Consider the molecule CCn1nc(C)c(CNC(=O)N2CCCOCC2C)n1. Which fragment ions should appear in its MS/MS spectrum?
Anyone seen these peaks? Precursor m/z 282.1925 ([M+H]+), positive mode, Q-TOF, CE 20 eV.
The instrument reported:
- low: 86.061 [C4H8NO+],167.094 [C7H11N4O+],282.193 [C13H24N5O2+]
- mid: 84.045 [C4H6NO+],142.087 [C7H12NO2+]
- high: 116.108 [C6H14NO+],124.088 [C6H10N3+]
